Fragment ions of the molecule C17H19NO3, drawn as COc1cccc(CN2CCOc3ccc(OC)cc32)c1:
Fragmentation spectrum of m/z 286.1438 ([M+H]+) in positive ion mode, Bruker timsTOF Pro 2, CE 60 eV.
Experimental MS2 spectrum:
150.0558: 100% [C8H8NO2+]
91.0549: 44% [C7H7+]
135.0323: 37% [C7H5NO2+]
78.0466: 20% [C6H6+]
121.0656: 19% [C8H9O+]
77.0390: 19% [C6H5+]
123.0448: 13% [C7H7O2+]
122.0621: 11% [C7H8NO+]
164.0712: 7% [C9H10NO2+]
65.0390: 7% [C5H5+]
165.0783: 6% [C9H11NO2+]
95.0498: 6% [C6H7O+]
Collision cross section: 165.8
